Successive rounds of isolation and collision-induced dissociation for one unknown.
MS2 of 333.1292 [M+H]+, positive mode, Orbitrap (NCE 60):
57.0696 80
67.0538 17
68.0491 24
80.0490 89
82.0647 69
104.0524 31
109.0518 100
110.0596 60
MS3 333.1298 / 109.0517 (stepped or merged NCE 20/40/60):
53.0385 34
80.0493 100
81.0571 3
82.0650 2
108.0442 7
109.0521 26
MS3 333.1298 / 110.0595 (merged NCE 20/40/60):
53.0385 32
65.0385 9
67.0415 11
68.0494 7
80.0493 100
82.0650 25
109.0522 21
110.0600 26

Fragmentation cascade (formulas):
C14H25N2O3S2+, minus C8H18NO2S2 gives C6H7NO+
C14H25N2O3S2+, minus C8H17NO2S2 gives C6H8NO+
formula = C14H24N2O3S2
smiles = CC(C)CS(=O)(=O)NCC(c1ccoc1)N1CCSCC1
